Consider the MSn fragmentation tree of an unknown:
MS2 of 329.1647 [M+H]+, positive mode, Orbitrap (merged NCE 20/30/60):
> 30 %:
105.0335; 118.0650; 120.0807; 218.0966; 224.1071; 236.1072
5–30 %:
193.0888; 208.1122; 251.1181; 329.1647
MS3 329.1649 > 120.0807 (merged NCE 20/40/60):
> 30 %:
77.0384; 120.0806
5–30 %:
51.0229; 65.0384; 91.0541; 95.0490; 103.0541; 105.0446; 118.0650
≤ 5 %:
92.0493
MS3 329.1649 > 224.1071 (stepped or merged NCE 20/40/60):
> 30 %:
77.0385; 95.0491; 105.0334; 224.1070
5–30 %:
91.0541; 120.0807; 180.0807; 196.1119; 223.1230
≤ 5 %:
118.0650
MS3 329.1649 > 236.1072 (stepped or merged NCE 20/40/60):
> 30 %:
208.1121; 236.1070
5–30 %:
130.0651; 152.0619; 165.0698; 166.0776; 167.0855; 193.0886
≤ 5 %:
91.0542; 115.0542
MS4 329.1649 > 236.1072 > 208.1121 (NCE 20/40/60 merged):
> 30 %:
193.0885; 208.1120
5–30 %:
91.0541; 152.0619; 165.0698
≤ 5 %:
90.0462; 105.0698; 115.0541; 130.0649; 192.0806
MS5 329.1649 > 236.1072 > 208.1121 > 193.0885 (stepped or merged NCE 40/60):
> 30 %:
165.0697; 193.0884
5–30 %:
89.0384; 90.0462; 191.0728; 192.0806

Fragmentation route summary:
C22H21N2O+ -(C14H11NO)-> C8H10N+
C22H21N2O+ -(C7H7N)-> C15H14NO+
C22H21N2O+ -(C6H7N)-> C16H14NO+ -(CO)-> C15H14N+ -(CH3)-> C14H11N+
{"formula": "C22H20N2O", "smiles": "O=C(c1ccccc1)C1N(c2ccccc2)CCN1c1ccccc1"}
